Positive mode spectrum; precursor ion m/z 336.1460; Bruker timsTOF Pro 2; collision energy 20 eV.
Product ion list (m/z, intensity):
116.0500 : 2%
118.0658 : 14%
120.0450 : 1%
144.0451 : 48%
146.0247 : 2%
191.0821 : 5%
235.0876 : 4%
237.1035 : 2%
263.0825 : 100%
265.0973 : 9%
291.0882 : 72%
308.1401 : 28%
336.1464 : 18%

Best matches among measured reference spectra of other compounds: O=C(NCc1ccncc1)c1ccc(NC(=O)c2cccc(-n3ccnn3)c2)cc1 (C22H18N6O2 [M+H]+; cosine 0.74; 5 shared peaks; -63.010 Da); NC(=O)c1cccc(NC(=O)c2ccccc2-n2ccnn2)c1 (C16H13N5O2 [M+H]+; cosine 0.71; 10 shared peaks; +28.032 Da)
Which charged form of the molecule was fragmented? [M+H]+
Formulas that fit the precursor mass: C11H23F2NO8 (-1.3 ppm), C18H17N5O2 (+1.5 ppm), C12H24F3NO4S (+2.7 ppm), C13H18ClN9 (+4.0 ppm), C9H20F3N5O5 (-8.7 ppm); 48 CHNOPSFCl formulas within 10 ppm
Empirical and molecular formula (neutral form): C18H17N5O2
Fragment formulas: 291.0882 C16H11N4O2+; 144.0451 C9H6NO+; 118.0658 C8H8N+
Functional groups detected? amide; benzene ring
Structure, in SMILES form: CCNC(=O)c1cccc(NC(=O)c2ccc(-n3ccnn3)cc2)c1
Structure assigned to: N-[3-(ethylcarbamoyl)phenyl]-4-(1H-1,2,3-triazol-1-yl)benzamide
